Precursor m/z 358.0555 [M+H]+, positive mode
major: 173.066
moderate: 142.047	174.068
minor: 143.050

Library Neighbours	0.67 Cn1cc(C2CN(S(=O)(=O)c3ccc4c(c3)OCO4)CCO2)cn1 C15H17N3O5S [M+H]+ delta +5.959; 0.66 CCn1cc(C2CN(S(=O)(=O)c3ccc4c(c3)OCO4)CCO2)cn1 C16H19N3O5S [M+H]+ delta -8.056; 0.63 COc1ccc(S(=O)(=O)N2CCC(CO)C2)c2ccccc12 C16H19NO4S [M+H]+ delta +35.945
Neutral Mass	357.0482
Formula	C15H13F2NO5S
Fragments	142.047 C7H6F2N+
Smiles	O=C(O)c1cccc(S(=O)(=O)N(CCO)c2ccc(F)cc2F)c1
Name	3-[(2,4-difluorophenyl)(2-hydroxyethyl)sulfamoyl]benzoic acid
Instrument	Bruker timsTOF Pro 2
Collision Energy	20 eV
Ccs	166.7
